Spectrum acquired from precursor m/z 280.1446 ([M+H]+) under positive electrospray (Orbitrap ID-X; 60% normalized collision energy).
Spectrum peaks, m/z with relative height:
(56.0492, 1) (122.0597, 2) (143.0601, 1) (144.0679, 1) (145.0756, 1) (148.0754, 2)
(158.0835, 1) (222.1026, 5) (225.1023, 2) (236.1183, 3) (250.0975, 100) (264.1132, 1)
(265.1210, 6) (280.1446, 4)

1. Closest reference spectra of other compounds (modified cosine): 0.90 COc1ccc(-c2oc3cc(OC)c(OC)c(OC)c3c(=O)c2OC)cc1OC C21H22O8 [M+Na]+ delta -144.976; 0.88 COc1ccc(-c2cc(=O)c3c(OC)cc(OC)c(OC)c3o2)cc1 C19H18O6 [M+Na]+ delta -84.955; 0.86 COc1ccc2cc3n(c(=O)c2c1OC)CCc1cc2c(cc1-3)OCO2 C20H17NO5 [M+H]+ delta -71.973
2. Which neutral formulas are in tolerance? C9H19ClFN7 (-0.5 ppm), C17H17N3O (+0.6 ppm), C9H18F5N3O (+1.1 ppm), C7H15F2N9O (+2.0 ppm), C14H18FN3O2 (-3.5 ppm); 6 CHNOPSFCl formulas within 5 ppm
3. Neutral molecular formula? C17H17N3O
4. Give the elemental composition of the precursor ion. C17H18N3O+
5. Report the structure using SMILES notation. COc1ccc(N(C)c2nc(C)nc3ccccc23)cc1
6. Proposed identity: Verubulin
